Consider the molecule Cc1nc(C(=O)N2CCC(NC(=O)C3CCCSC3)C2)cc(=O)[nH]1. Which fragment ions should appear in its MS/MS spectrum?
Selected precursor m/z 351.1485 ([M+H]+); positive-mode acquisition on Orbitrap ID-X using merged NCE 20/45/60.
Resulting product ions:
# +++ [30-100%]
70.065 [C4H8N+], 101.042 [C5H9S+], 351.145
# ++ [5-30%]
68.013 [C3H2NO+], 155.045, 206.093 [C10H12N3O2+], 223.119 [C10H15N4O2+], 253.070
